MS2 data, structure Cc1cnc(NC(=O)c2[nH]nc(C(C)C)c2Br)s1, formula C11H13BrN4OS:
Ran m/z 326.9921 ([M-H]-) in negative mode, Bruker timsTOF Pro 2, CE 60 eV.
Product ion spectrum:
78.920/100.0% = Br-;117.929/10.4%;186.988/6.1% = C6H8BrN2-;97.996/3.8% = C3H2N2S-;186.991/2.0%
